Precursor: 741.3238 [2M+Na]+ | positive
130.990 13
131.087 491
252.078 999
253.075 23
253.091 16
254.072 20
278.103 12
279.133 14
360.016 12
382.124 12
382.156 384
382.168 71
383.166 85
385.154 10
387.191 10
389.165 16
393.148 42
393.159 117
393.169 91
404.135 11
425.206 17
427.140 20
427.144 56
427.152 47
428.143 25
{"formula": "C19H25N3O2S", "groups": "sulfonamide, benzene ring, pyrazole", "smiles": "Cc1ccc2c(c1)CCC2NS(=O)(=O)c1cnn(C2CCCCC2)c1", "instrument": "Bruker timsTOF Pro 2", "collision_energy": "60 eV", "ccs": "283.0"}
